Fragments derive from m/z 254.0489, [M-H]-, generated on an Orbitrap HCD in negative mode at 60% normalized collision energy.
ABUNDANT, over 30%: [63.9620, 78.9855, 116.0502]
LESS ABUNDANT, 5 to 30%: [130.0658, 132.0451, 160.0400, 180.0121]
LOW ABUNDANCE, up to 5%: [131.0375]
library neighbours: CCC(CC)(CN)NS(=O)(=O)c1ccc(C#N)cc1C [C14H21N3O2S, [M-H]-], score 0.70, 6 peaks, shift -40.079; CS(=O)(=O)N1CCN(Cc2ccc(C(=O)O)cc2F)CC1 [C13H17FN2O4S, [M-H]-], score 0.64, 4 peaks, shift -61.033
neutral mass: 255.0565
formula: C11H13NO4S
fragments: 180.0121 C8H6NO2S-; 160.0400 C9H6NO2-; 132.0451 C8H6NO-; 130.0658 C9H8N-; 116.0502 C8H6N-; 78.9855 CH3O2S-; 63.9620 O2S-
rdbe: 6
smiles: C1(C)Cc2cc(C(=O)O)ccc2N1S(C)(=O)=O
